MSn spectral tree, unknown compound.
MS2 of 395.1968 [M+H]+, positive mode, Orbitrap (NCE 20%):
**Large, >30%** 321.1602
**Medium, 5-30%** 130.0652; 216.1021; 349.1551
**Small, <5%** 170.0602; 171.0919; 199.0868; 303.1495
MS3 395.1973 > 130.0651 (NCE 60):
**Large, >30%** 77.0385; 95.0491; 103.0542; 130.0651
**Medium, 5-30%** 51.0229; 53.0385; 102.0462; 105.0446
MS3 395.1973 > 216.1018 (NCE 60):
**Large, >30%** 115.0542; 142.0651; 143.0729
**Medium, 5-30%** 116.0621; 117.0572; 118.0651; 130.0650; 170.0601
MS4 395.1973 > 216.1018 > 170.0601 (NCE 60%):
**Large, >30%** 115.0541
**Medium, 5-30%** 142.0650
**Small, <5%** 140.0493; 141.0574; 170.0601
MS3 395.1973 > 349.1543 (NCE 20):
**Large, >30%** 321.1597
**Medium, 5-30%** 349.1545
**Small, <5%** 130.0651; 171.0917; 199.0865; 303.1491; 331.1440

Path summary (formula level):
C23H27N2O4+ -(C14H19NO4)-> C9H8N+
C23H27N2O4+ -(C10H13NO2)-> C13H14NO2+ -(C2H6O)-> C11H8NO+
C23H27N2O4+ -(C2H6O)-> C21H21N2O3+
Q: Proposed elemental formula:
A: C23H26N2O4
Q: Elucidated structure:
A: CCOC(=O)C(Cc1c[nH]c2ccccc12)NC(=O)COc1ccc(CC)cc1
